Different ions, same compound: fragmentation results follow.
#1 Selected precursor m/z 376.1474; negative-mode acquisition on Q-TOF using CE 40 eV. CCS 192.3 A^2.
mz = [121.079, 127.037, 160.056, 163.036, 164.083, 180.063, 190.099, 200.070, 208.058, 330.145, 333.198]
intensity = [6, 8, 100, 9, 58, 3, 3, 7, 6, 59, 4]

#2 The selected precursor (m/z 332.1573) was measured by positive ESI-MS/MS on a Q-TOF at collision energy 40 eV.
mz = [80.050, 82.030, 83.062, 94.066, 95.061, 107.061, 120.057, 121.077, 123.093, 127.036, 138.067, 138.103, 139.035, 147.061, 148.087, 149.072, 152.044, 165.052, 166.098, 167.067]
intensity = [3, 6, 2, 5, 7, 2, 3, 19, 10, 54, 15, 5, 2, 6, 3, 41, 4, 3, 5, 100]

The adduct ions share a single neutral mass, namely 331.1492 from 376.1474 as [M+HCOO]-, 331.1500 from 332.1573 as [M+H]+.
Formula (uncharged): C18H19F2N3O. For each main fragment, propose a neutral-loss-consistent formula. from the [M+H]+ precursor, 167.067 C10H9F2+; 149.072 C8H9N2O+; 138.067 C6H8N3O+; 127.036 C7H5F2+; 82.030 C4H4NO+. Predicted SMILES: C1CCC(NC(=O)c2cn(C)nc2C2CC2)c2cc(F)cc(F)c21. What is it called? 3-cyclopropyl-N-[(1R)-5,7-difluoro-1,2,3,4-tetrahydronaphthalen-1-yl]-1-methyl-1H-pyrazole-4-carboxamide.
